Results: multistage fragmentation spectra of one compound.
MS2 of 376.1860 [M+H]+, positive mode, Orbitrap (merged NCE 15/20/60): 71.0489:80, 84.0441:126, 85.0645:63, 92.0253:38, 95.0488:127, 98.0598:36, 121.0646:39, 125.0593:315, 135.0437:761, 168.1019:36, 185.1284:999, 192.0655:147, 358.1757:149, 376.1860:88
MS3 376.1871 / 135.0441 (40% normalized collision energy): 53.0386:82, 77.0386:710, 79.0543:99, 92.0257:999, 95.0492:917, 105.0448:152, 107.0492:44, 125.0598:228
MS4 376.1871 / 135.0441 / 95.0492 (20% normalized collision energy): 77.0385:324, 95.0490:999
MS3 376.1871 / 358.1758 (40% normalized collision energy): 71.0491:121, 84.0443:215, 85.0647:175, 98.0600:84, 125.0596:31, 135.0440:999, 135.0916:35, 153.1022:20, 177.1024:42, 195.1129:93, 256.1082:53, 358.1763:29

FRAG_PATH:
C19H26N3O5+, minus C11H19N3O3 gives C8H7O2+, minus C2O gives C6H7O+
C19H26N3O5+, minus H2O gives C19H24N3O4+
FORMULA	C19H25N3O5
SMILES	COc1cccc(C(=O)NCC(=O)NC2CCC(=O)NC2C2CCCO2)c1
